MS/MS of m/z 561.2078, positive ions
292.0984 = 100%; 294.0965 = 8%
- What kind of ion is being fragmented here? [2M+Na]+
- Proposed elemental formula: C13H19NO3S
- Instrument: Bruker timsTOF Pro 2
- Which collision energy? stepped 20/40/60 eV
- Collision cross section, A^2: 242.7
